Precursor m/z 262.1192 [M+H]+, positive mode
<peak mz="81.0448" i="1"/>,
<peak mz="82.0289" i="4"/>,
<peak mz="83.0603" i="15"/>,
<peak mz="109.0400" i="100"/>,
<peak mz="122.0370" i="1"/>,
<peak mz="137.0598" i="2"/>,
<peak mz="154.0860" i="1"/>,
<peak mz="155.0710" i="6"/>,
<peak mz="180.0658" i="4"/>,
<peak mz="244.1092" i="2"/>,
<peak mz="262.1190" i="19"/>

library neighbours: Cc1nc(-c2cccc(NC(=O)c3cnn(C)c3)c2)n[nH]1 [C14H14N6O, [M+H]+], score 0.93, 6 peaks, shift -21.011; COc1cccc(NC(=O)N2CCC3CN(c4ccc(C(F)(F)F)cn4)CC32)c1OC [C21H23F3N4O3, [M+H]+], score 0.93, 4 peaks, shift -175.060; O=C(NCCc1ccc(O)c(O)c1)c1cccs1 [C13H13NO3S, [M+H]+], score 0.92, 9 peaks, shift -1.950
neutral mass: 261.1113
candidate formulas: C8H18F3N3OS (-1.3 ppm), C13H15N3O3 (+2.2 ppm), C10H19ClF3NO (+4.6 ppm), C8H16ClN7O (+5.5 ppm); 15 CHNOPSFCl formulas within 10 ppm
formula: C13H15N3O3
smiles: COc1cc(NC(=O)c2cnn(C)c2)cc(OC)c1
instrument: Bruker timsTOF Pro 2
collision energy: stepped 20/40/60 eV
ccs: 160.8
